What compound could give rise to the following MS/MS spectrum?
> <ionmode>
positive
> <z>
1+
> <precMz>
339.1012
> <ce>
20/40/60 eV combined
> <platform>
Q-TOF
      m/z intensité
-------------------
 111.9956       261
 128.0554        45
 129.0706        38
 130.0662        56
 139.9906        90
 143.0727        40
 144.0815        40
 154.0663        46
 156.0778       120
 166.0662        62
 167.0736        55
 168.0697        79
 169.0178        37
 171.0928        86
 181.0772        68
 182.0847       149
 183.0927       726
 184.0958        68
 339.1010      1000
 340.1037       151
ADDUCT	[M+H]+
NEUTRAL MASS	338.0934
PRECURSOR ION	C18H16ClN4O+
FRAGMENTS	182.0847 C12H10N2+, 139.9906 C6H3ClNO+, 111.9956 C5H3ClN+
FORMULA	C18H15ClN4O
RDBE	13
SMILES	c1(C(=O)N2CCc3c(cnn3-c3ccccc3)C2)ccc(Cl)cn1
NAME	5-chloro-2-{1-phenyl-1H,4H,5H,6H,7H-pyrazolo[4,3-c]pyridine-5-carbonyl}pyridine
